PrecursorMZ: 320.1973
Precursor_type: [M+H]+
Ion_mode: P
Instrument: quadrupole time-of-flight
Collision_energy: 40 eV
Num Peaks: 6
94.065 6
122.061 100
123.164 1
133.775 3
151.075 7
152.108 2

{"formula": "C17H25N3O3", "fragments": "151.075 C9H11O2+, 122.061 C7H8NO+, 94.065 C6H8N+", "smiles": "Cc1ccc(C(=O)N2CCC(C3OCCC3C(N)=O)CC2)n1C"}
